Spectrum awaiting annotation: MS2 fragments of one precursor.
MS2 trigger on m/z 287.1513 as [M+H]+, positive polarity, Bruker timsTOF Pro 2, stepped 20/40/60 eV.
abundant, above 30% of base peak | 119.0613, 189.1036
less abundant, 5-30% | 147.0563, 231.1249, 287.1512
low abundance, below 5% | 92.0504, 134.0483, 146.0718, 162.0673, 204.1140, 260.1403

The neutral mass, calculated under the [M+H]+ assumption, is 287.1513 - 1.0073 = 286.1440 Da.
10 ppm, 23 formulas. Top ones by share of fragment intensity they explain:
C15H18N4O2 +3.7 ppm, 100%
C10H19ClN8 +6.7 ppm, 85%
C10H16F2N8 -9.0 ppm, 23%
C8H15FN10O +9.1 ppm, 100%
Rather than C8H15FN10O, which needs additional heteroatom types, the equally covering C15H18N4O2 is selected (+3.7 ppm, RDBE 9).
Annotated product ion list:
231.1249 C12H15N4O+, loss of C3H4O
189.1036 C11H13N2O+, loss of C4H6N2O
147.0563 C8H7N2O+, loss of C7H12N2O
119.0613 C7H7N2+, loss of C8H12N2O2
Proposed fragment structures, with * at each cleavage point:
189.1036 *Cn1c(=O)n(CCC)c2ccccc21
Conclusion: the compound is CCCn1c(=O)n(Cc2noc(CC)n2)c2ccccc21, formula C15H18N4O2.
